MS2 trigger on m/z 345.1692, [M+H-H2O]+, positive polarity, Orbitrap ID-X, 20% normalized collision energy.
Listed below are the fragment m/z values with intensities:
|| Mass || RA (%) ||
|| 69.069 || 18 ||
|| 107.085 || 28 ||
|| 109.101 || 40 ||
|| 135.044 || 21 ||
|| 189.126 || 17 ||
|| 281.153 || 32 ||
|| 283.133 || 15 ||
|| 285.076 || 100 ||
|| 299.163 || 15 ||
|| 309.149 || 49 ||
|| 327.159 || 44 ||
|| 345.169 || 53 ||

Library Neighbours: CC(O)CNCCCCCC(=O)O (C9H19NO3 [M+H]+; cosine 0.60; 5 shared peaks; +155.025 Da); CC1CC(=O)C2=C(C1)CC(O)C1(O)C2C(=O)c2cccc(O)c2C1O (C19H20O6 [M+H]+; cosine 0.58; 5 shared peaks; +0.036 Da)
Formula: C20H26O6
Fragments: 327.159 C20H23O4+; 309.149 C20H21O3+; 281.153 C19H21O2+; 109.101 C8H13+; 107.085 C8H11+
Neutral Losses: H2O (water) to 327.159; H4O2 (two waters) to 309.149
Class: Prenol lipids
Name: Enmein, 13-deoxy-19-hydroxy-, (19R)-
Smiles: C=C1C(=O)C23C(=O)OC4CCC(C)(C)C5C(O)OCC45C2CCC1C3O
